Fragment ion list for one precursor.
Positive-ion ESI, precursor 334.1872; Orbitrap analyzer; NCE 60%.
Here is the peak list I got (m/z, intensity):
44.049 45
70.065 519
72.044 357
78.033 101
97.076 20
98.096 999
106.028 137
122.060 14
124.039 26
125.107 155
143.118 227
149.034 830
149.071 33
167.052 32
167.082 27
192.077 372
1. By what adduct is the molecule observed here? [M+H]+
2. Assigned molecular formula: C16H23N5O3
3. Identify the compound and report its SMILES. CCN1CCCC(NC(=O)Nc2ccc(C(=O)N(C)C)cn2)C1=O
